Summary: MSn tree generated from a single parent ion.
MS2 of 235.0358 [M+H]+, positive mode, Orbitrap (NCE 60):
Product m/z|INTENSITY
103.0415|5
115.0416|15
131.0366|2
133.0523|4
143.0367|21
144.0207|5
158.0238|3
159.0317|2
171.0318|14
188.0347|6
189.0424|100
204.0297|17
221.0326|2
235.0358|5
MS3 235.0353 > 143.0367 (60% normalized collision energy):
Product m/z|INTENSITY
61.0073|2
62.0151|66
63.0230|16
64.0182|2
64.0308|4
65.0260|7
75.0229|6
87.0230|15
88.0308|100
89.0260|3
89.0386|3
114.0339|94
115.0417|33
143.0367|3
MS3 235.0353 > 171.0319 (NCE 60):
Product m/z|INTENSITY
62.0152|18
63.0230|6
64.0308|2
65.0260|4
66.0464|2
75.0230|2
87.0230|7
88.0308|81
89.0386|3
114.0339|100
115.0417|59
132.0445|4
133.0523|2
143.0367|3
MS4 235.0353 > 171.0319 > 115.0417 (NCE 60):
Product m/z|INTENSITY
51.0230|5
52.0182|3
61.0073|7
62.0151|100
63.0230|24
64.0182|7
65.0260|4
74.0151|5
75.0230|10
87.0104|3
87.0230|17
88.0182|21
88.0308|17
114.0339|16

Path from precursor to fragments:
C10H7N2O5+ -(CH2NO4)-> C9H5NO+
C10H7N2O5+ -(H2NO3)-> C10H5NO2+ -(C2O2)-> C8H5N+
Q: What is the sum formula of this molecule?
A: C10H6N2O5
Q: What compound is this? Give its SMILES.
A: O=C(O)c1c[nH]c2c([N+](=O)[O-])cccc2c1=O
